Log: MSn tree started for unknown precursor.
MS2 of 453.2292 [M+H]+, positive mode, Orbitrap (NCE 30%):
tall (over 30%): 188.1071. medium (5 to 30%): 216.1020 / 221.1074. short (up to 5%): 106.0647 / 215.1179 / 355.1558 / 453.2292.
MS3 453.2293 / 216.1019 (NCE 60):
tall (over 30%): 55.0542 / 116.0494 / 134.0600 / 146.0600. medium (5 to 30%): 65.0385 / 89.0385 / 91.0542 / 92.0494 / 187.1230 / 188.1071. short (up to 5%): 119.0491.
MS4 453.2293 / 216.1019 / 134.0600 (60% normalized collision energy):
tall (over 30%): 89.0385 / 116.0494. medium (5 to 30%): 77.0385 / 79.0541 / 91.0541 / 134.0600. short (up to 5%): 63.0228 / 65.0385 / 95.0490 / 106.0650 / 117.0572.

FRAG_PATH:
C28H29N4O2+, minus C15H15N3 gives C13H14NO2+, minus C5H6O gives C8H8NO+
What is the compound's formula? C28H28N4O2. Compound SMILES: CC(C)C(C(=O)NC(Cc1ccccc1)c1nc2ccccc2[nH]1)N1Cc2ccccc2C1=O.
